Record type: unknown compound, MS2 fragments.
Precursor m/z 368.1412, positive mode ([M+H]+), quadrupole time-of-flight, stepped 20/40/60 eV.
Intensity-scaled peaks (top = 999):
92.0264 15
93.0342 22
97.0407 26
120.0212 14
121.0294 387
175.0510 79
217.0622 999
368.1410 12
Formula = C20H18FN3O3
Groups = amide, benzene ring, aryl fluoride
Smiles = Cc1nc(COc2ccccc2C(=O)N2CCCc3ccc(F)cc32)no1
